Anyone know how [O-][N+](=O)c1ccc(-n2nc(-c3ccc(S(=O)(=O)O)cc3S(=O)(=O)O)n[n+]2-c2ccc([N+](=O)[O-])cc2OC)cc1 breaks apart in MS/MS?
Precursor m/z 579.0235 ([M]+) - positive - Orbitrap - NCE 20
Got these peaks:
180.0405 (100), 150.0297 (53), 94.0411 (31), 140.0341 (17), 579.0250 (9), 66.0461 (6), 92.0254 (6)
